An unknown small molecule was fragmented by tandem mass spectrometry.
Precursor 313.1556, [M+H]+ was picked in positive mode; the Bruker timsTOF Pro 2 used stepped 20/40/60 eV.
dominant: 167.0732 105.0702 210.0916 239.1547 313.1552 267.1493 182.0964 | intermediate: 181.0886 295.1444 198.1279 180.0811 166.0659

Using [M+H]+, the arithmetic 313.1556 - 1.0073 gives 312.1483 Da for M.
Exam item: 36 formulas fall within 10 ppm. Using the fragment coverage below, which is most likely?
C18H20N2O3 +3.0 ppm, 100%
C12H21N6O2P +6.3 ppm, 98%
C11H17FN8O2 +7.9 ppm, 100%
Rather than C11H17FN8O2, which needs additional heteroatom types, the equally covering C18H20N2O3 is selected (+3.0 ppm, RDBE 10).
Interpretation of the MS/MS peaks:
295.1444 C18H19N2O2+, loss of water (H2O)
267.1493 C17H19N2O+, loss of formic acid (or H2O + CO) (CH2O2)
239.1547 C16H19N2+, loss of C2H2O3
105.0702 C8H9+, loss of C10H12N2O3
Fragmentation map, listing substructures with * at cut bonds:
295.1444 *C(=O)c1cc(C(=O)N(C)C(C)Cc2ccccc2C)ccn1
267.1493 *c1cc(C(=O)N(C)C(C)Cc2ccccc2C)ccn1
105.0702 *Cc1ccccc1C
It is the C18H20N2O3 compound drawn as Cc1ccccc1CC(C)N(C)C(=O)c1ccnc(C(=O)O)c1.
